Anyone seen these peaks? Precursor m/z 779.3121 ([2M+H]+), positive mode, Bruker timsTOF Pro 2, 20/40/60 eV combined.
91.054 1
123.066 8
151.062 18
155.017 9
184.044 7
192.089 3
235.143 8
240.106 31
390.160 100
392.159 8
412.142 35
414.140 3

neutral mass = 389.1522
formula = C18H23N5O3S
precursor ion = C36H47N10O6S2+
fragments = 192.089 C8H10N5O+; 151.062 C6H7N4O+; 123.066 C5H7N4+
smiles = Cc1ccc(S(=O)(=O)NC(CC(C)C)c2nc(-c3ccn(C)n3)no2)cc1
